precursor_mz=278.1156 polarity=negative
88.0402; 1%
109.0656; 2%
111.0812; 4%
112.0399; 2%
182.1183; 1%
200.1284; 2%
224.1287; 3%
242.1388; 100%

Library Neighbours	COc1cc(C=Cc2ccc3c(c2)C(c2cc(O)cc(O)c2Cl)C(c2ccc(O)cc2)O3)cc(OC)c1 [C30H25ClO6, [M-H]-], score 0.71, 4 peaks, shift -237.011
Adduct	[M+Cl]-
Neutral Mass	243.1471
Formula	C12H21NO4
Class	Fatty Acyls / Fatty acids and conjugates
Name	8-acetamido-2-methyl-7-oxononanoic acid
Smiles	C(C)(CCCCC(=O)C(C)NC(C)=O)C(=O)O
Instrument	Orbitrap ID-X
Collision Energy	stepped or merged NCE 15/20/60
